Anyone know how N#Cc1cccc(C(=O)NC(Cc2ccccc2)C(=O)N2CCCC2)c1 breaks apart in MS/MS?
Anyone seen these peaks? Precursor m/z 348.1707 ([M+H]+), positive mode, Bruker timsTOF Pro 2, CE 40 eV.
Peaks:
mz|Relative|label
249.103|2|C16H13N2O+
130.029|100|C8H4NO+
102.034|10|C7H4N+
72.081|20|C4H10N+
Collision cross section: 255.6
